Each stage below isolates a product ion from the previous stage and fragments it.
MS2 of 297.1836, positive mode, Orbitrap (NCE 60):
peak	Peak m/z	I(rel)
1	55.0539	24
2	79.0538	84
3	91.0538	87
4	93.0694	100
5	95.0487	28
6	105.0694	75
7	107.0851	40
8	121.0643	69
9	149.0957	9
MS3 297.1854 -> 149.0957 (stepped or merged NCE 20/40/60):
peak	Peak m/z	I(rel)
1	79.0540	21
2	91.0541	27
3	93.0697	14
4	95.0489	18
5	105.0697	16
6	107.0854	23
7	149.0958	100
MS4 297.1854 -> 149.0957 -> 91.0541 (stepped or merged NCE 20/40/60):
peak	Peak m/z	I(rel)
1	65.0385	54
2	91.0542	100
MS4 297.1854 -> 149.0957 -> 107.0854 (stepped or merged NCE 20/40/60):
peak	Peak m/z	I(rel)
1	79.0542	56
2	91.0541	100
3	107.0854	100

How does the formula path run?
C20H25O2+ -(C10H12O)-> C10H13O+ -(C3H6O)-> C7H7+
C20H25O2+ -(C10H12O)-> C10H13O+ -(C2H2O)-> C8H11+
Q: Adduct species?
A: [M+H]+
Q: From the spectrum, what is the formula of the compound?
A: C20H24O2
Q: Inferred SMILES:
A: C=C1CC2C(CCC3(C)C(=O)CCC23)C2(C)C=CC(=O)C=C12
Q: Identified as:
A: Exemestane
